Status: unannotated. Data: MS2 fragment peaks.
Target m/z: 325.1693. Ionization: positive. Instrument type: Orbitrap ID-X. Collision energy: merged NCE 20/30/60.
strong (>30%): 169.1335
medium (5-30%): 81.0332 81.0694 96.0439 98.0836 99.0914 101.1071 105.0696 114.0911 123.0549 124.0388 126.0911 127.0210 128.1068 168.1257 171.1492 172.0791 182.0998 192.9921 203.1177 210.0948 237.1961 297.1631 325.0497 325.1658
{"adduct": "[M+H]+", "neutral_mass": "324.1620", "formula": "C15H24N4O2S", "rdbe": "6", "smiles": "CCCc1nnsc1C(=O)N1CCCN(C2CCOC2)CC1"}
